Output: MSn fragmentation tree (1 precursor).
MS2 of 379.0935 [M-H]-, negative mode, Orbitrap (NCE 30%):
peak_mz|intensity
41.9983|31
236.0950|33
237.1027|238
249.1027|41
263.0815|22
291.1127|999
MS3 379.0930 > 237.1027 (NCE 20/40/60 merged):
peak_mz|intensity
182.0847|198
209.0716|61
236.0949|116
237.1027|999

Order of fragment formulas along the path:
C20H15N2O6- -(C5H2O5)-> C15H13N2O-
Q: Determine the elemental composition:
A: C20H16N2O6
Q: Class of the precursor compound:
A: Biphenyls and derivatives
Q: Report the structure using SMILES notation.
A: O=C(O)C=CC(=O)Nc1ccc(-c2ccc(NC(=O)C=CC(=O)O)cc2)cc1
